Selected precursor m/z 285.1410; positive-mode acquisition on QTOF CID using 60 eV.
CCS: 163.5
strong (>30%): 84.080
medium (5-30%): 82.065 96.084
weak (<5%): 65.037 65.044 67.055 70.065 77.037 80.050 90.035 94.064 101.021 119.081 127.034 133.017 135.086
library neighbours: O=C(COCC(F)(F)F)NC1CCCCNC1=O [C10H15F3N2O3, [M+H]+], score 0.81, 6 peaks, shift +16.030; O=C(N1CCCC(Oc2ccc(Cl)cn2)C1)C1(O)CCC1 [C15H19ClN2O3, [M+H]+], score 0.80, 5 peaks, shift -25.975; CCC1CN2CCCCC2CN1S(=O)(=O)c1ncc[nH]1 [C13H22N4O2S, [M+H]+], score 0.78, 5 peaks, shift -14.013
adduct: [M+H]+
formula: C14H18F2N2O2
fragments: 84.080 C5H10N+, 82.065 C5H8N+, 70.065 C4H8N+
smiles: CC(N)C(=O)N1CCC(Oc2ccc(F)cc2F)CC1
